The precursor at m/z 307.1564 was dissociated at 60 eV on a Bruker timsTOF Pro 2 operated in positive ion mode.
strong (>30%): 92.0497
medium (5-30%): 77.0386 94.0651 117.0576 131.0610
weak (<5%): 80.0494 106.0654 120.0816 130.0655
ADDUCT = [M+H]+
FORMULA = C18H18N4O
SMILES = c1ccc(-c2noc(CN(Cc3cccnc3)C3CC3)n2)cc1
